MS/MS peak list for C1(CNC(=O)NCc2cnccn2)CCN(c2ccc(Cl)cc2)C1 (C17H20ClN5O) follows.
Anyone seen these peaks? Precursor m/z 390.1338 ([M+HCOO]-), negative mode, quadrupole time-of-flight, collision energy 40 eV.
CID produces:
108.053 29
108.057 37
134.036 100
256.172 14
344.131 13
CCS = 198.7
